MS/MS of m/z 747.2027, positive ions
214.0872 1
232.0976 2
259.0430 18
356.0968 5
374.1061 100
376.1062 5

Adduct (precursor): [2M+H]+
Formula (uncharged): C19H19NO5S
Proposed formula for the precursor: C38H39N2O10S2+
Molecular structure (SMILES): O=C(O)C1CCN(C(=O)c2cccc(CS(=O)(=O)c3ccccc3)c2)C1
Instrument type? Bruker timsTOF Pro 2
CE: 40 eV
Collision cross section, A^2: 259.4
